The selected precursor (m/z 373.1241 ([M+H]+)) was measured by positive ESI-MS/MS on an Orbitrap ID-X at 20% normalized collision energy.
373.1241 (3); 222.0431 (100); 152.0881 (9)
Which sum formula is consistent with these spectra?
C16H19ClF2N4O2
Fragment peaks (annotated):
222.0431 C10H9ClN3O+; 152.0881 C6H12F2NO+
SMILES:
Cn1c(CNC(=O)N2CCC(F)(F)C(CO)C2)nc2cccc(Cl)c21
